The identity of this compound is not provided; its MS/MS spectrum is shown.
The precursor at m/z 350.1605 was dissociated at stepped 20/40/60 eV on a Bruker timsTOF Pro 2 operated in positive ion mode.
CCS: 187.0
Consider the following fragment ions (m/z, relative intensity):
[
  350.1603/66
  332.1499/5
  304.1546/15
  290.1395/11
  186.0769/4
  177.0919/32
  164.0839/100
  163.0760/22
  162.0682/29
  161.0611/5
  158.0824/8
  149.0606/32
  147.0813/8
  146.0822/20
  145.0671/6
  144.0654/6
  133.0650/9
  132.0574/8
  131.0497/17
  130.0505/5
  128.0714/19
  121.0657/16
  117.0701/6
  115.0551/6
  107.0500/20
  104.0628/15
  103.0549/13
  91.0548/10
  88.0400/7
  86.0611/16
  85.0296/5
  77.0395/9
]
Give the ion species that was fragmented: [M+H]+. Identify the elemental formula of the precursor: C18H24NO6+. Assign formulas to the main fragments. 177.0919 C11H13O2+, 164.0839 C10H12O2+, 149.0606 C9H9O2+. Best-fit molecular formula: C18H23NO6. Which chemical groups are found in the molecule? carboxylic acid; amide; methoxy; benzene ring; morpholine. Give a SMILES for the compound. C(=O)(O)CC1CN(C(=O)COc2ccc(C=CC)cc2OC)CCO1.
